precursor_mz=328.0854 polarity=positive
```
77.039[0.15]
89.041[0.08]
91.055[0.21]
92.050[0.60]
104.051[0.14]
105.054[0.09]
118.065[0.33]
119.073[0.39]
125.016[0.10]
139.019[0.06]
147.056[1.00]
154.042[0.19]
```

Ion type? [M+H]+
What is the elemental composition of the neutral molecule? C17H14ClN3O2
Precursor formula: C17H15ClN3O2+
Peak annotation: 154.042 C8H9ClN+; 125.016 C7H6Cl+; 119.073 C8H9N+; 118.065 C8H8N+; 104.051 C7H6N+; 92.050 C6H6N+; 91.055 C7H7+; 77.039 C6H5+
Are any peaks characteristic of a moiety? 125.016 = chlorobenzyl, 77.039 = phenyl
Enter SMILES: Cc1c(Cl)cccc1NC(=O)Cn1ncc(=O)c2ccccc21
Compound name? N-(3-chloro-2-methylphenyl)-2-(4-oxo-1,4-dihydrocinnolin-1-yl)acetamide
Which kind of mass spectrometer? Bruker timsTOF Pro 2
Collision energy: 60 eV
Collision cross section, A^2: 176.9
